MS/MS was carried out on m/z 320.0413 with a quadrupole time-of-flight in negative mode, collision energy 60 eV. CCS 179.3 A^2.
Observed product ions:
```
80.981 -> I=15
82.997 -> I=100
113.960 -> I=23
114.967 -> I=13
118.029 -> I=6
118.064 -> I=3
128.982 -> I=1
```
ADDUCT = [M-H]-
NEUTRAL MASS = 321.0493
PRECURSOR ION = C15H14NO3S2-
FRAGMENTS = 113.960 C4H2S2-; 82.997 C4H3S-; 80.981 C4HS-
FORMULA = C15H15NO3S2
SMILES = CSc1ccsc1C(=O)Nc1ccc(CCC(=O)O)cc1
